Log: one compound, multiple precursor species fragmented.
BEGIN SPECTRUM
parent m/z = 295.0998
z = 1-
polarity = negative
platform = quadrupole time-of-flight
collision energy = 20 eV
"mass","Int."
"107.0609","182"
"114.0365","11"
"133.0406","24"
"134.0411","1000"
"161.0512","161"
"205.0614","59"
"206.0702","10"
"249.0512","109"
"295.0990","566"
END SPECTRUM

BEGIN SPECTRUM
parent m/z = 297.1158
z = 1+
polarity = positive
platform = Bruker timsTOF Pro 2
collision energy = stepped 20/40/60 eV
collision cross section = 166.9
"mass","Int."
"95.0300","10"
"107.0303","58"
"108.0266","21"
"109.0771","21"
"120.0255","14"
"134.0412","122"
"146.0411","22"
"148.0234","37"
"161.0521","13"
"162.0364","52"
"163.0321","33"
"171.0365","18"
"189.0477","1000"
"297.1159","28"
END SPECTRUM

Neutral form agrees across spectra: 296.1071 from 295.0998 as [M-H]-; 296.1085 from 297.1158 as [M+H]+.
Question: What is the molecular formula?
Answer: C16H13FN4O
Question: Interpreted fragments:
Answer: from the [M-H]- precursor, 161.0512 C9H6FN2-, 107.0609 C6H7N2-
Question: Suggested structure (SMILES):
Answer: Cc1ncccc1NC(=O)c1cc(F)ccc1-n1cccn1
